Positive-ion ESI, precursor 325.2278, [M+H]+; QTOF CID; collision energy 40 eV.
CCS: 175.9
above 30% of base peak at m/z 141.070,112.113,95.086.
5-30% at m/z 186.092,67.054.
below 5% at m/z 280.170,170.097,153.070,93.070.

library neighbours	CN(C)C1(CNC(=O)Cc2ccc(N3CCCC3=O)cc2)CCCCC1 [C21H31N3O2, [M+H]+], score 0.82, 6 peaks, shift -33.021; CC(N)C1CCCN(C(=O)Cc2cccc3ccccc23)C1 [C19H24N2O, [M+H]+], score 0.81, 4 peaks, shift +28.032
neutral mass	324.2202
formula	C21H28N2O
smiles	CN(C)C1(CNC(=O)Cc2cccc3ccccc23)CCCCC1
name	N-{[1-(dimethylamino)cyclohexyl]methyl}-2-(naphthalen-1-yl)acetamide
